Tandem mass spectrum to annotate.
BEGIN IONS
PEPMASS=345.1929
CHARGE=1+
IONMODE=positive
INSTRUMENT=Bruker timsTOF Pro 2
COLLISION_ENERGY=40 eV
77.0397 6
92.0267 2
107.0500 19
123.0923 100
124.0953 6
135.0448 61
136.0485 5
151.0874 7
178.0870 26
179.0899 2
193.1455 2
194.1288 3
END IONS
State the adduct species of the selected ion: [M+H]+
Anyone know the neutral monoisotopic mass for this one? 344.1848
Which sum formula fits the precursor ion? C18H25N4O3+
Which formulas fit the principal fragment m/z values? 178.0870 C10H12NO2+, 135.0448 C8H7O2+, 123.0923 C7H11N2+
Ion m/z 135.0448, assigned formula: C8H7O2+
What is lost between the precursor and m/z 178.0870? C8H13N3O
What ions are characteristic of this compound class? 135.0448 = methylenedioxybenzyl or methoxybenzoyl; 77.0397 = phenyl
Give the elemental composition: C18H24N4O3
Rings/DBs: 9
Does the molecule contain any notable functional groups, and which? amide, methoxy, benzene ring, pyrazole
Q: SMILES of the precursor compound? COc1cccc(C(=O)NCCNC(=O)Cc2c(C)nn(C)c2C)c1
